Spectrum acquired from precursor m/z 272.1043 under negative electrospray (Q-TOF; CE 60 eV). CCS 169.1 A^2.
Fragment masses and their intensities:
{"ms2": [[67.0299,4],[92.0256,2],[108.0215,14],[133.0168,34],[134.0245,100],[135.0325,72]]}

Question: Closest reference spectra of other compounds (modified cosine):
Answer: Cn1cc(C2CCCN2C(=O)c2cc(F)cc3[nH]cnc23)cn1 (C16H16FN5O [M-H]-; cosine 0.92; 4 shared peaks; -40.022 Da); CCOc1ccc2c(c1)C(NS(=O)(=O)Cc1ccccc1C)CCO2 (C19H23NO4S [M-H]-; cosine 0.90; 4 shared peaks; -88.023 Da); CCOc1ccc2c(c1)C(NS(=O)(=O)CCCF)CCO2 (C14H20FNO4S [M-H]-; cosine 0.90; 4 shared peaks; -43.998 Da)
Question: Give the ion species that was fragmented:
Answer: [M-H]-
Question: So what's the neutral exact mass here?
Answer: 273.1113
Question: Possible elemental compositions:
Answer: C14H15N3O3 (+0.9 ppm), C8H20ClN3O5 (+8.9 ppm), C12H14F3N3O (+9.8 ppm); 25 CHNOPSFCl formulas within 10 ppm
Question: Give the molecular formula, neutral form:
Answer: C14H15N3O3
Question: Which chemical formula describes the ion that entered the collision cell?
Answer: C14H14N3O3-
Question: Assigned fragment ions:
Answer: 108.0215 C4H2N3O-; 67.0299 C3H3N2-
Question: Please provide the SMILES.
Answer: COc1ccc2c(c1)C(NC(=O)c1cn[nH]c1)CCO2
